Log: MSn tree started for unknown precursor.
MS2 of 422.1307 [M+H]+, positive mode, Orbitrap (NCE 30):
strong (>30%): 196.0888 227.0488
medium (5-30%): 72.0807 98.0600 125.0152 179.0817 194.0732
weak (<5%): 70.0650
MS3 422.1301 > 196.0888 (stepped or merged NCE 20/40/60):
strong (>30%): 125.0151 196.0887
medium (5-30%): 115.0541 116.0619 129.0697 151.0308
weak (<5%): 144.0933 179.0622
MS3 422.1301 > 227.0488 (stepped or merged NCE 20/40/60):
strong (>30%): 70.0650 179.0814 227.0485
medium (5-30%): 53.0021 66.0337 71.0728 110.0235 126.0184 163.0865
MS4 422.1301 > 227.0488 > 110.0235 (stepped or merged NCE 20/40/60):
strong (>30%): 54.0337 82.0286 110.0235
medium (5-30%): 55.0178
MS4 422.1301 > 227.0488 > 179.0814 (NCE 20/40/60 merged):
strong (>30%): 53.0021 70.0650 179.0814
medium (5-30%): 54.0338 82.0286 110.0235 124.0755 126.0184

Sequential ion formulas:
C20H25ClN3O3S+ -(C9H10N2O3S)-> C11H15ClN+
C20H25ClN3O3S+ -(C11H14ClN)-> C9H11N2O3S+ -(OS)-> C9H11N2O2+
State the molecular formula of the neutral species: C20H24ClN3O3S
Output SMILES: O=C(c1cc(S(=O)(=O)N2CCCC2Cc2ccccc2Cl)c[nH]1)N1CCCC1
